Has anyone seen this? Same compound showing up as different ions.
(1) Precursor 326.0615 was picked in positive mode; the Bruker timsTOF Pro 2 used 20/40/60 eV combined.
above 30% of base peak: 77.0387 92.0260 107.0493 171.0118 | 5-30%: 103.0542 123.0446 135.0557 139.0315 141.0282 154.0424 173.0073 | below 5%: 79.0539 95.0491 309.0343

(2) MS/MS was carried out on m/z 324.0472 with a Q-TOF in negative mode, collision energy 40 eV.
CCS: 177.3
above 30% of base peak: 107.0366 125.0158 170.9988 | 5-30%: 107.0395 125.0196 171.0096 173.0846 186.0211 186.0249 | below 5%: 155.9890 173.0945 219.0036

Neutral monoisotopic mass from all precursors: 325.0542 from 326.0615 as [M+H]+, 325.0545 from 324.0472 as [M-H]-.
Formula	C15H16ClNO3S
Fragments	from the [M-H]- precursor, 125.0158 C7H6Cl-
Smiles	COc1ccc(S(=O)(=O)NCCc2cccc(Cl)c2)cc1
